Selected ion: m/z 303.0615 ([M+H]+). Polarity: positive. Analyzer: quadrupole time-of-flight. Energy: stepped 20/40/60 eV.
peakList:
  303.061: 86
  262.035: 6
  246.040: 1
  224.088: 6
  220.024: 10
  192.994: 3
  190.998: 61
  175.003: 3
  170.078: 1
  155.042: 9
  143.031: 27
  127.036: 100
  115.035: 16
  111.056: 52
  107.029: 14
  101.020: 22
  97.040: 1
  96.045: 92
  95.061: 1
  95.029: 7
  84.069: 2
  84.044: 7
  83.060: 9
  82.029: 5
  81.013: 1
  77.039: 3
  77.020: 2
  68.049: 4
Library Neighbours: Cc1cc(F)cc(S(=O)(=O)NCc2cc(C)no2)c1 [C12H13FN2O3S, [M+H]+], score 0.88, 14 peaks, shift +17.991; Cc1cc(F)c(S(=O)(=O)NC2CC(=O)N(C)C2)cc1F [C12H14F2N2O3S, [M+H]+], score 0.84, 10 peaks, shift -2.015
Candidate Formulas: C12H12F2N2O3S (+1.8 ppm), C15H8F6 (+4.0 ppm), C15H11FN2O2S (+5.6 ppm), C8H12F2N2O8 (-6.4 ppm), C14H13ClF2O3 (+6.9 ppm); 65 CHNOPSFCl formulas within 10 ppm
Formula: C12H12F2N2O3S
Smiles: Fc1cc(S(=O)(=O)NCc2cc(C)no2)c(F)cc1C
